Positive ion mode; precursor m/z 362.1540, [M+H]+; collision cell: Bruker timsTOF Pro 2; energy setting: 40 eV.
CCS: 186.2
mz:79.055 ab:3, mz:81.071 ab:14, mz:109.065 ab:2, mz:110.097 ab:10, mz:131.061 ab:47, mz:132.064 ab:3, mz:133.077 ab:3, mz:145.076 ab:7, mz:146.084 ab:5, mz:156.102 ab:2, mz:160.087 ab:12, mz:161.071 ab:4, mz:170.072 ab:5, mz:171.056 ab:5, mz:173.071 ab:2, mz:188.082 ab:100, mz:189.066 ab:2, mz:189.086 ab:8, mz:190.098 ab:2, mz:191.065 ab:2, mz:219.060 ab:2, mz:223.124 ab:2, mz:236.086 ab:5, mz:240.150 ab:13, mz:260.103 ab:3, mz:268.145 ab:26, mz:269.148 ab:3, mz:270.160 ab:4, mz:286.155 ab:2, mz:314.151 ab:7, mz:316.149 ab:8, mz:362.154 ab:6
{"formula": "C18H23N3O3S", "groups": "carboxylic acid; amide; thioether; benzene ring; imidazole", "smiles": "CSCc1nc2ccccc2n1CC(=O)NC1(C(=O)O)CCCCC1"}
